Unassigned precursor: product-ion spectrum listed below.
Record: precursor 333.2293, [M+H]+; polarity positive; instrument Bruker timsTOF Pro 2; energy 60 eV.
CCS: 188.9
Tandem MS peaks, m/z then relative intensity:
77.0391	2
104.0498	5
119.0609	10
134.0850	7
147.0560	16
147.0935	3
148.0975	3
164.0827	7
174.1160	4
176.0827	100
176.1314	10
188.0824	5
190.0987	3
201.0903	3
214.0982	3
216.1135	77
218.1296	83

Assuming [M+H]+, subtracting the adduct gives 333.2293 - 1.0073 = 332.2220 Da for the neutral.
15 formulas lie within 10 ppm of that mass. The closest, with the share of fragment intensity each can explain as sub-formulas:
C18H28N4O2 +2.4 ppm, 97%
C13H29ClN8 +5.0 ppm, 65%
C16H27F3N4 +9.8 ppm, 85%
Since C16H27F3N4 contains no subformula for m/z 147.0560, and C18H28N4O2 yields C8H7N2O+, the latter is preferred.
C18H28N4O2 explains the most fragment signal, so it is taken as the formula (+2.4 ppm, 7 rings plus double bonds).
Proposed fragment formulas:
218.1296 C12H16N3O+, loss of C6H13NO
216.1135 C12H14N3O+, loss of C6H15NO
176.1314 C11H16N2+, loss of C7H13N2O2
176.0827 C9H10N3O+, loss of C9H19NO
147.0560 C8H7N2O+, loss of C10H22N2O
For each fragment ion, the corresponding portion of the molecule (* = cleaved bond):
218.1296 *C(=O)NCc1cc(C)nc(N2CCCC2)c1
216.1135 *C(=O)NCc1cc(C)nc(N2CCCC2)c1
176.1314 *Cc1cc(C)nc(N2CCCC2)c1
147.0560 *C(=O)NCc1cc(*)nc(C)c1
The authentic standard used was 3-hydroxy-2,2-dimethyl-N-{[2-methyl-6-(pyrrolidin-1-yl)pyridin-4-yl]methyl}pyrrolidine-1-carboxamide, C18H28N4O2, SMILES Cc1cc(CNC(=O)N2CCC(O)C2(C)C)cc(N2CCCC2)n1.
